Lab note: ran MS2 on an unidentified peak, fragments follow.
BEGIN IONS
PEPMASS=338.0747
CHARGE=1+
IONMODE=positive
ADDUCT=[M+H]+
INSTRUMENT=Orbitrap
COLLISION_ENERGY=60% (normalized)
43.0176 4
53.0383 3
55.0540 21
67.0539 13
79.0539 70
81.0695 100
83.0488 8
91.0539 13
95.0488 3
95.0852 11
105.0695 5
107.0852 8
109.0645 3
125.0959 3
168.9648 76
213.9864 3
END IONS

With [M+H]+ as the ion type, we get M = 338.0747 - 1.0073 = 337.0674.
Allowing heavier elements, C16H20BrNO2 fits at -0.9 ppm (RDBE 7).
Key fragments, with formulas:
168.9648 C7H6Br+, loss of C9H15NO2
91.0539 C7H7+, loss of C9H14BrNO2; benzyl/tropylium
81.0695 C6H9+, loss of C10H12BrNO2
79.0539 C6H7+, loss of C10H14BrNO2
55.0540 C4H7+, loss of C12H14BrNO2
Matched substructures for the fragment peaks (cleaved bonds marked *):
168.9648 *Cc1ccc(Br)cc1
91.0539 *Cc1ccc(*)cc1
79.0539 *c1ccc(*)cc1
Confirmed: Brc1ccc(CC(=O)NC2CCC23CCOCC3)cc1 (C16H20BrNO2).
